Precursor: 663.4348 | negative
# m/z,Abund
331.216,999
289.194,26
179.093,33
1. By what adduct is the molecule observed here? [2M-H]-
2. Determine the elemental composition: C18H28N4O2
3. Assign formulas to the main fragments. 331.216 C18H27N4O2-; 179.093 C8H11N4O-
4. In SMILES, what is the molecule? CC1CC(C(=O)N2CCC(c3cc(O)nc(N)n3)C2)CC(C)(C)C1
5. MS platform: Bruker timsTOF Pro 2
6. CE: stepped 20/40/60 eV
7. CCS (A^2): 294.1
